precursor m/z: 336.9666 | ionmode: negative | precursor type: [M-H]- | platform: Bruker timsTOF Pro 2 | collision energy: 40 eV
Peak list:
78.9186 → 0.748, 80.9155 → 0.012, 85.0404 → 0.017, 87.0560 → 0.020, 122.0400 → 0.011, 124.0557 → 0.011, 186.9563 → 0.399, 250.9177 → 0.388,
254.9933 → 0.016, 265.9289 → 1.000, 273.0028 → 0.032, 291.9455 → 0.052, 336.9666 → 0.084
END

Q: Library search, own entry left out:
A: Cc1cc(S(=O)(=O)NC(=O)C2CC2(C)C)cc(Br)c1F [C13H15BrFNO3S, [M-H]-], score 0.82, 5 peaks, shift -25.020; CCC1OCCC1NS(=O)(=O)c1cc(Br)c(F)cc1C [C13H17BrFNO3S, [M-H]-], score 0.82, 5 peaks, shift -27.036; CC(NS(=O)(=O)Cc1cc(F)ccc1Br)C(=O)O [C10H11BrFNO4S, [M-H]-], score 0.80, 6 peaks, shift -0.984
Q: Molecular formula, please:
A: C10H12BrFN2O3S
Q: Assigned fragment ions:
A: 291.9455 C9H8BrFNO2S-; 265.9289 C7H6BrFNO2S-; 186.9563 C7H5BrF-; 78.9186 Br-
Q: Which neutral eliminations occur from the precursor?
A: CH3NO (formamide (or NH3 + CO)) to 291.9455
Q: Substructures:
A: amide, sulfonamide, benzene ring, aryl fluoride, aryl bromide
Q: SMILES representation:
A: Brc1cc(S(=O)(=O)NC(C)C(N)=O)c(C)cc1F
